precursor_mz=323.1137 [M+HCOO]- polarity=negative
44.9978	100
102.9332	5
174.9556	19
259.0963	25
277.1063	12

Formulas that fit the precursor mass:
C15H18O5 (+0.3 ppm), C9H11FN10 (+1.0 ppm), C9H19N4O4P (+4.0 ppm); 12 CHNOPSFCl formulas within 5 ppm
Formula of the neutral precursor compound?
C15H18O5
Top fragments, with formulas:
44.9978 CHO2-
Lost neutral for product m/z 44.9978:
C15H18O5
Compound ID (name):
dictamdiol A
What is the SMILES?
CC1=C2C(O)C(=O)OC(c3ccoc3)C2(C)CCC1O
Which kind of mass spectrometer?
Orbitrap ID-X
Which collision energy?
NCE 20
